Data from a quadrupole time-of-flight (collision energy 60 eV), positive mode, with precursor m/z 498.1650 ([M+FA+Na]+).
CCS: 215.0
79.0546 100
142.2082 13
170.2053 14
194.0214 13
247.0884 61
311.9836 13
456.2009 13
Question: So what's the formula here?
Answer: C22H27N3O4S
Question: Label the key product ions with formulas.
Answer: 247.0884 C11H16N2NaOS+; 79.0546 C6H7+
Question: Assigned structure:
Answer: CN(C)C(=O)c1ccc(NC(=O)c2cccc(S(=O)(=O)N3CCCCCC3)c2)cc1
